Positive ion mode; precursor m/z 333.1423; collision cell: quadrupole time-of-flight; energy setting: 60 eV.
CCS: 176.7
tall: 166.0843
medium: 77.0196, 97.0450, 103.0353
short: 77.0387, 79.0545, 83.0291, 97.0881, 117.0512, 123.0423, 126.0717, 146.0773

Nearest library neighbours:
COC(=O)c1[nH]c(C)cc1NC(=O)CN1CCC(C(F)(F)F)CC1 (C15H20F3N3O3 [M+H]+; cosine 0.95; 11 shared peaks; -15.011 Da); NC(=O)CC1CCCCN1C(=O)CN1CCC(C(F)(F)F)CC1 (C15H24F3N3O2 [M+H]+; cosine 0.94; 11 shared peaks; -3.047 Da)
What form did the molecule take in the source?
[M+H]+
Mass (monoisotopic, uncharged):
332.1348
Which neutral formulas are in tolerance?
C15H19F3N2O3 (+0.7 ppm), C17H20N2O5 (-6.6 ppm), C14H25N2O3PS (+8.0 ppm); 60 CHNOPSFCl formulas within 10 ppm
State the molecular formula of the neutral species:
C15H19F3N2O3
Precursor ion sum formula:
C15H20F3N2O3+
Assign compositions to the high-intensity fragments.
166.0843 C7H11F3N+; 103.0353 C5H5F2+; 97.0450 C6H6F+
Connectivity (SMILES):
COc1ccc(O)c(NC(=O)CN2CCC(C(F)(F)F)CC2)c1
